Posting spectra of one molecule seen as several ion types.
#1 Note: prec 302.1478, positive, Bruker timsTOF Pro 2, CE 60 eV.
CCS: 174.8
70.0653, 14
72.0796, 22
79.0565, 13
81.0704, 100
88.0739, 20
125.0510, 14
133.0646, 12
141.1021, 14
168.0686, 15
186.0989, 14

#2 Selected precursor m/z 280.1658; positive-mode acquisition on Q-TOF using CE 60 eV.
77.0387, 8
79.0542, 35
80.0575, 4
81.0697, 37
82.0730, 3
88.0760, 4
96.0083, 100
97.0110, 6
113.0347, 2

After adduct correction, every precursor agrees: 279.1586 from 302.1478 as [M+Na]+, 279.1585 from 280.1658 as [M+H]+.
1. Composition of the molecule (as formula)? C14H21N3O3
2. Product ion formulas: from the [M+H]+ precursor, 96.0083 C4H2NO2+, 88.0760 C4H10NO+, 81.0697 C6H9+, 79.0542 C6H7+, 77.0387 C6H5+
3. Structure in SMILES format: c1conc1C(=O)NCC1(NC(=O)CCC)CCCC1
4. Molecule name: N-[(1-butanamidocyclopentyl)methyl]-1,2-oxazole-3-carboxamide
